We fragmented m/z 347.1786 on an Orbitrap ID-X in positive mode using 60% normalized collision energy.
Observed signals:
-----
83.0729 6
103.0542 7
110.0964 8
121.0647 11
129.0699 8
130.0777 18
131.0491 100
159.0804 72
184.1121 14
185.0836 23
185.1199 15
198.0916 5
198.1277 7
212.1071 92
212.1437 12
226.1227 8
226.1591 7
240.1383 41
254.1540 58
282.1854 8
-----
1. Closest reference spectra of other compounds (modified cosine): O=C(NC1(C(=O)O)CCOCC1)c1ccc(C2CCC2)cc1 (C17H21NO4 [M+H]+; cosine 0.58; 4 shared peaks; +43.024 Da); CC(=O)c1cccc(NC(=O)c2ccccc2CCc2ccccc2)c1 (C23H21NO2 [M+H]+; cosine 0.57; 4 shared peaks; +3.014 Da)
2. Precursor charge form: [M+H]+
3. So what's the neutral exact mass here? 346.1715
4. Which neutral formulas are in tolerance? C19H26N2O2S (-0.5 ppm), C18H28ClFO3 (+0.6 ppm), C9H24F2N8O2S (+0.6 ppm), C16H27FN2O3S (-3.8 ppm); 27 CHNOPSFCl formulas within 5 ppm
5. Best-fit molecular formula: C19H26N2O2S
6. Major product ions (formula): 254.1540 C17H20NO+; 240.1383 C16H18NO+; 212.1071 C14H14NO+; 159.0804 C11H11O+; 131.0491 C9H7O+
7. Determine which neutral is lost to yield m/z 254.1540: C2H7NOS
8. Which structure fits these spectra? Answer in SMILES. N=S1(=O)CCCC2(CCCN2C(=O)c2cccc(C3CCC3)c2)C1
